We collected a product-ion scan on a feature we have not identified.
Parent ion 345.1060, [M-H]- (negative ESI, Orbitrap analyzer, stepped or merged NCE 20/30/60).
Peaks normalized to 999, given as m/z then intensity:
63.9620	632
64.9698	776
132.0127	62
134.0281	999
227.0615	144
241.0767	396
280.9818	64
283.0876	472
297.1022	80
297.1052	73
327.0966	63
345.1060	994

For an [M-H]- ion, the uncharged species has mass 345.1060 + 1.0073 = 346.1133 Da.
Mass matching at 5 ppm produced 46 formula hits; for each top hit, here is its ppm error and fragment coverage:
C13H22N4O3S2 -0.2 ppm, 98%
C12H24ClFN2O4S +1.0 ppm, 98%
C11H24FN2O5PS +1.5 ppm, 98%
C10H20F2N4O5S +3.0 ppm, 82%
C10H23FN4O4S2 -3.5 ppm, 82%
Fragment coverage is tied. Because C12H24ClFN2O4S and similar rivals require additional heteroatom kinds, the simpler C13H22N4O3S2 is chosen (-0.2 ppm; RDBE 5).
Formulas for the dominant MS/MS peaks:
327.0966 C13H19N4O2S2-, loss of water (H2O)
297.1022 C12H17N4O3S-, loss of methanethiol (CH4S)
283.0876 C11H15N4O3S-, loss of C2H6S
241.0767 C9H13N4O2S-, loss of C4H8OS
227.0615 C8H11N4O2S-, loss of C5H10OS
134.0281 C4H8NO2S-, loss of C9H13N3OS
132.0127 C4H6NO2S-, loss of C9H15N3OS
64.9698 HO2S-, loss of C13H20N4OS
63.9620 O2S-, loss of C13H21N4OS
The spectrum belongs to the C13H22N4O3S2 compound CSCC(C)(O)CNc1ccc(S(=O)(=O)NCC2CC2)nn1.
